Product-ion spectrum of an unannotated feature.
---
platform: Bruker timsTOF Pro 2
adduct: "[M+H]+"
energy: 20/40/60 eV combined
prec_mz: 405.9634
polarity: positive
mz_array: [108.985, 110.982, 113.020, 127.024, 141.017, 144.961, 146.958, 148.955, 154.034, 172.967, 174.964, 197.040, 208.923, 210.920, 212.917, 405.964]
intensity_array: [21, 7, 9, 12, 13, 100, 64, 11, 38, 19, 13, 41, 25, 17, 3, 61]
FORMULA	C14H7Cl2F2N3O3S
SMILES	O=S(=O)(Nc1nnc(-c2ccc(F)c(F)c2)o1)c1cc(Cl)cc(Cl)c1
